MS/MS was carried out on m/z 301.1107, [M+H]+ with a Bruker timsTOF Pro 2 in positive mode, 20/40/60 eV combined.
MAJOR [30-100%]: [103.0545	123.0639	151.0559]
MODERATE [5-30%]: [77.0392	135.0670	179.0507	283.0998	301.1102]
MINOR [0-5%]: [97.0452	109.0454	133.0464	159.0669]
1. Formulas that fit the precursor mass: C9H15F3N4O4 (-3.7 ppm), C15H13FN4O2 (+3.9 ppm), C11H19ClF2N2O3 (-6.0 ppm), C8H10F2N10O (+9.0 ppm); 44 CHNOPSFCl formulas within 10 ppm
2. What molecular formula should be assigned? C15H13FN4O2
3. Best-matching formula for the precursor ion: C15H14FN4O2+
4. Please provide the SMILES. Cc1n[nH]c(NC(=O)C2COc3ccc(F)cc3C2)c1C#N
